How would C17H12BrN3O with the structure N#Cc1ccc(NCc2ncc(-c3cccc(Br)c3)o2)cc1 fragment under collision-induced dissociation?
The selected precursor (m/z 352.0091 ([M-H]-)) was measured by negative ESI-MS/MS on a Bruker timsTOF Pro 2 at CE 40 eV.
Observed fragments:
Major at m/z 78.919 / 221.956.
Moderate at m/z 142.029 / 179.945.
Minor at m/z 65.999.
